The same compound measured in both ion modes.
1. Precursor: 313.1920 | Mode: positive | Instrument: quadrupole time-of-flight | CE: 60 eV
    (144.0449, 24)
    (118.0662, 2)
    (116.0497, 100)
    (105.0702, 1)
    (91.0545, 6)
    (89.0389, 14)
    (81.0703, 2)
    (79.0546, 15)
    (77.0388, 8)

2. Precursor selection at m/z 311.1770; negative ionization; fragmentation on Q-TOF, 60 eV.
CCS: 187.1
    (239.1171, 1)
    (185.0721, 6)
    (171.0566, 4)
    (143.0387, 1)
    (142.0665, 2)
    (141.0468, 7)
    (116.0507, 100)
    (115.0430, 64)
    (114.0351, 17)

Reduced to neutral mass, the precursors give 312.1847 from 313.1920 as [M+H]+; 312.1843 from 311.1770 as [M-H]-.
State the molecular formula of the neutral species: C19H24N2O2
Formula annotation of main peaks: from the [M+H]+ precursor, 144.0449 C9H6NO+; 116.0497 C8H6N+; 91.0545 C7H7+; 79.0546 C6H7+; 77.0388 C6H5+
Please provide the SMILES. CCOC1CC(NC(=O)c2ccc3cc[nH]c3c2)C12CCCC2
